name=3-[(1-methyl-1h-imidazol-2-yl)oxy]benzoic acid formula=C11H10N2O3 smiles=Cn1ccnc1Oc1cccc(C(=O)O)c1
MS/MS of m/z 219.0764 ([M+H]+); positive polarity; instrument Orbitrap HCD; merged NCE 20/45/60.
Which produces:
{"moz": [65.038, 69.044, 75.023, 89.038, 91.054, 97.039, 98.047, 99.055, 103.054, 104.049, 117.057, 130.065, 145.076, 173.071, 201.066, 219.076],
 "rel_int": [17, 7, 4, 2, 2, 4, 23, 12, 3, 2, 2, 2, 4, 34, 9, 100],
 "ion": ["C5H5+", "C3H5N2+", "C6H3+", "C7H5+", "", "C4H5N2O+", "C4H6N2O+", "C4H7N2O+", "", "", "", "", "C9H9N2+", "C10H9N2O+", "C11H9N2O2+", "C11H11N2O3+"]}
